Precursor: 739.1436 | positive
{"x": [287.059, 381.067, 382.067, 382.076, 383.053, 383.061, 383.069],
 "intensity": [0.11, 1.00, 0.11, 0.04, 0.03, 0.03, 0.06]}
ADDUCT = [2M+Na]+
FORMULA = C13H18N4O4S2
SMILES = CCS(=O)(=O)N(C)CC(=O)N(C)Cc1nc2ccsc2c(=O)[nH]1
NAME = N-methyl-2-(N-methylethanesulfonamido)-N-({4-oxo-3H,4H-thieno[3,2-d]pyrimidin-2-yl}methyl)acetamide
INSTRUMENT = Bruker timsTOF Pro 2
COLLISION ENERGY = 60 eV
CCS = 241.7
